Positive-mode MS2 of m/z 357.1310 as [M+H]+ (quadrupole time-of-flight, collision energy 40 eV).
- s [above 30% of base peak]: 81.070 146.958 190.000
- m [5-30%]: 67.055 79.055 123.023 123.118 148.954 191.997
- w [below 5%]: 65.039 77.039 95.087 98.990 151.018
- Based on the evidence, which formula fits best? C16H24N2O3S2
- Inferred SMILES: CC(NC(=O)CN(C)S(=O)(=O)c1cccs1)C1CC2CCC1C2
